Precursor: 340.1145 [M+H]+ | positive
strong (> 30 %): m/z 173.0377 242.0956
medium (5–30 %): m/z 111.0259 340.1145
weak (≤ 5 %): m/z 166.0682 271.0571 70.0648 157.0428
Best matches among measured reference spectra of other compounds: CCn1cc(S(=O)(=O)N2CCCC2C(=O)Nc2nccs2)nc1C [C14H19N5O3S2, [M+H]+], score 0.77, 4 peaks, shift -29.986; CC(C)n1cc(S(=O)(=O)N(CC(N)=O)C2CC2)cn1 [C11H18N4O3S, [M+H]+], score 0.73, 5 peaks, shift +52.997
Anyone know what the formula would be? C15H21N3O2S2
Annotated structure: Cc1nn(C)c(C)c1S(=O)(=O)N(CCc1cccs1)C1CC1
Instrument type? Orbitrap ID-X
CE: 20% (normalized)
